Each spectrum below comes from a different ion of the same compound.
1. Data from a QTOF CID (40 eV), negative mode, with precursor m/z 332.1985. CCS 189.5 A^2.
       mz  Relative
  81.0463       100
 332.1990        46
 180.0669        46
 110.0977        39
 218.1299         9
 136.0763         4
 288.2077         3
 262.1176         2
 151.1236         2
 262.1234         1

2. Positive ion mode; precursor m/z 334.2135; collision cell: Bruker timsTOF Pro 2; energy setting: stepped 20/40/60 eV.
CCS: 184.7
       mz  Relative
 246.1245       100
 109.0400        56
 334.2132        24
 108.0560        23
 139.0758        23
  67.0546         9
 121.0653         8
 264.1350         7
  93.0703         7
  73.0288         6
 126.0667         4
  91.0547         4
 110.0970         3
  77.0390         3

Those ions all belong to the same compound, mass 333.2058 from 332.1985 as [M-H]-, 333.2062 from 334.2135 as [M+H]+.
{"formula": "C18H27N3O3", "fragments": "from the [M+H]+ precursor, 246.1245 C13H16N3O2+; 139.0758 C8H11O2+; 109.0400 C5H5N2O+; 108.0560 C5H6N3+; 67.0546 C5H7+", "smiles": "CCC(CC)n1nc(C)cc1C(=O)NC1CC2CCC1(C(=O)O)C2", "name": "2-[3-methyl-1-(pentan-3-yl)-1H-pyrazole-5-amido]bicyclo[2.2.1]heptane-1-carboxylic acid"}
